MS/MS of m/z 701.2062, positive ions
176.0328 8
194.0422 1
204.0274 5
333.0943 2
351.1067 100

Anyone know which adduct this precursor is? [2M+H]+. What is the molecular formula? C16H13F3N4O2. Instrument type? Bruker timsTOF Pro 2. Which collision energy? 20/40/60 eV combined. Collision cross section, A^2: 264.7.
